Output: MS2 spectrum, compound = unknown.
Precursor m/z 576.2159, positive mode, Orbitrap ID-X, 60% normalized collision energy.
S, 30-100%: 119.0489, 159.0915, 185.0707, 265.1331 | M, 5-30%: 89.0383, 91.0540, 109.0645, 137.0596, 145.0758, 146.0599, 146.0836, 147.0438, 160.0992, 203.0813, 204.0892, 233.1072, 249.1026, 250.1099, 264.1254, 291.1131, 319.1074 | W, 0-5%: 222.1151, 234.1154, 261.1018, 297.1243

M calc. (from [M+H]+): 576.2159 - 1.0073 = 575.2086 Da
267 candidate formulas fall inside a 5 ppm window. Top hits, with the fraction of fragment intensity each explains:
C33H30N5O3P 0.0 ppm, 99%
C26H31ClF5N5O2 0.0 ppm, 99%
C29H35F2N3O3S2 -0.3 ppm, 99%
C25H32ClFN9O2P -0.5 ppm, 100%
C31H33N3O6S -0.7 ppm, 100%
Result: C31H33N3O6S (-0.7 ppm, RDBE 17). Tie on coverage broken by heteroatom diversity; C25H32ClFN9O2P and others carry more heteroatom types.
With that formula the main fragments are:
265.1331 C17H17N2O+, loss of C14H17NO5S
185.0707 C11H9N2O+, loss of C20H25NO5S
159.0915 C10H11N2+, loss of C21H23NO6S
119.0489 C8H7O+, loss of C23H27N3O5S
91.0540 C7H7+, loss of C24H27N3O6S; benzyl/tropylium
Fragments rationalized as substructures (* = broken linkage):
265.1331 *Nc1ccc2c(c1)c(Cc1ccc(*)cc1OC)cn2C
185.0707 *Cc1cn(C)c2ccc(NC(*)=O)cc12
159.0915 *Cc1cn(C)c2ccc(N*)cc12
119.0489 *Cc1ccc(*)cc1OC
Chemotaxonomic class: Benzenoids > Benzene and substituted derivatives > Benzenesulfonamides
Our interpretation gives zafirlukast (C31H33N3O6S): COc1cc(C(=O)NS(=O)(=O)c2ccccc2C)ccc1Cc1cn(C)c2ccc(NC(=O)OC3CCCC3)cc12
